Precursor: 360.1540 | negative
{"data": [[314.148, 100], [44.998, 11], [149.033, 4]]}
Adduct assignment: [M+HCOO]-. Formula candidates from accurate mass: C15H20F3N3O (-0.2 ppm), C13H17N9O (+0.6 ppm), C10H26FN5OS2 (-1.5 ppm), C12H27ClFN3OS (+3.4 ppm), C11H27FN3O2PS (+3.9 ppm); 16 CHNOPSFCl formulas within 5 ppm. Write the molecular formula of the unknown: C15H20F3N3O. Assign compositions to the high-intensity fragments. 314.148 C15H19F3N3O-; 149.033 C5H4F3N2-. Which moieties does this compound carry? amide; pyrazole; trifluoromethyl. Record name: N-(1-bicyclo[2.2.1]hept-2-ylethyl)-1-methyl-3-(trifluoromethyl)-1H-pyrazole-5-carboxamide. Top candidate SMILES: CC(NC(=O)c1cc(C(F)(F)F)nn1C)C1CC2CCC1C2. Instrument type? Orbitrap ID-X. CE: 15% (normalized).
